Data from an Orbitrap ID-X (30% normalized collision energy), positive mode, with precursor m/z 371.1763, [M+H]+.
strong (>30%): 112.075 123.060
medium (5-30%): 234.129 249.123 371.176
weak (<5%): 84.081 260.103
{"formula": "C21H23FN2O3", "smiles": "CC(c1ccccc1F)N1CCC(C(=O)Nc2ccc3c(c2)OCO3)CC1"}
